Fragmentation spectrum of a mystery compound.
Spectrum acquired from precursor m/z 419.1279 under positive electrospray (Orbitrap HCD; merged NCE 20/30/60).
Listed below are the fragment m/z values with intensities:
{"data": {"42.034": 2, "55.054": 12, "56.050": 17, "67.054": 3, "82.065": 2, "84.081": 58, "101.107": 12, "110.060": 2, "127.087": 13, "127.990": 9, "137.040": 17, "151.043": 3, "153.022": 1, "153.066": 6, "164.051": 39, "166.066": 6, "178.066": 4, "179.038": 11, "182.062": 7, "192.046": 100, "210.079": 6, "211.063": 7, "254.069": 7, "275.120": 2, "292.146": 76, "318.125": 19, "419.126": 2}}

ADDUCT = [M+H]+
NEUTRAL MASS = 418.1208
FORMULA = C20H20ClFN4O3
GROUPS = amide, methoxy, benzene ring, indole, piperidine, aryl fluoride, aryl chloride
SMILES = c12[nH]c(C(=O)NC3CCN(C(=O)c4cc(Cl)c[nH]4)CC3)cc1c(OC)ccc2F
